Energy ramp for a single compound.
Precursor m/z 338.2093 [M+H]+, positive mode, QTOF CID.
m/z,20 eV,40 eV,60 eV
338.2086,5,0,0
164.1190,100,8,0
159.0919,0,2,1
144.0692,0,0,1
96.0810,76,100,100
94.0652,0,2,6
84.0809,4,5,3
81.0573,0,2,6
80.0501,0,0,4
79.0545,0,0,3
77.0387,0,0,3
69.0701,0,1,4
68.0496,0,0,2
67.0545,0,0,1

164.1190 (C9H14N3+) rules the low-energy spectrum, and 96.0810 (C6H10N+) rules the high-energy one.
Main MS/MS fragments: 164.1190 C9H14N3+, 96.0810 C6H10N+
Chemical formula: C18H23N7
Which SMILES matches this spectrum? C1CC(Cn2cccn2)N(Cc2nnnn2-c2c(C)cccc2C)C1
Substance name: 1-(2,6-dimethylphenyl)-5-({2-[(1H-pyrazol-1-yl)methyl]pyrrolidin-1-yl}methyl)-1H-1,2,3,4-tetrazole
